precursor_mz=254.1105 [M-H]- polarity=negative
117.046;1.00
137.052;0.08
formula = C12H15F2N3O
fragments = 137.052 C7H6FN2-, 117.046 C7H5N2-
smiles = Cc1cc(NC(=O)NC2CC2C)cnc1C(F)F
instrument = Bruker timsTOF Pro 2
collision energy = 40 eV
ccs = 160.2
